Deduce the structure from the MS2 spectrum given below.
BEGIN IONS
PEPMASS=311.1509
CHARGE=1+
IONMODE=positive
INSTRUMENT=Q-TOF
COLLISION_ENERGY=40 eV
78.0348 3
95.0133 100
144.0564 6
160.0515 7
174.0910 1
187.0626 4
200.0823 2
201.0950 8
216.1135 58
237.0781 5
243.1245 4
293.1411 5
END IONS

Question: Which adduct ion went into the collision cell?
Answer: [M+H]+
Question: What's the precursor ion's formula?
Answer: C17H19N4O2+
Question: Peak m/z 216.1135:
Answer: C12H14N3O+
Question: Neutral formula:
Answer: C17H18N4O2
Question: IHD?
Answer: 11
Question: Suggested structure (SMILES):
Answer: CC(C)(C)c1cc(NC(=O)c2ccco2)n(-c2ccccn2)n1
